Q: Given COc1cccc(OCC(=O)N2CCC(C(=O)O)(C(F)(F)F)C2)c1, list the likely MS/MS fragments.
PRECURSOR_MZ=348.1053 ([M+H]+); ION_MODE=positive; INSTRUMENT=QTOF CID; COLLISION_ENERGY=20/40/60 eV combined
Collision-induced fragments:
77.0389|251 [C6H5+] 107.0495|307 [C7H7O+] 109.0652|168 [C7H9O+] 137.0602|652 [C8H9O2+] 180.0637|281 [C7H9F3NO+] 181.0433|225 196.0587|915 [C7H9F3NO2+] 348.1060|1000 [C15H17F3NO5+]
CCS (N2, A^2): 176.4
